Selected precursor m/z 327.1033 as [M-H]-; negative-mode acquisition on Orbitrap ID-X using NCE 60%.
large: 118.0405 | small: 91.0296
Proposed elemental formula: C15H16N6OS. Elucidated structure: O=C(NC1CCN(c2nccs2)CC1)c1ccc2[nH]cnc2n1.
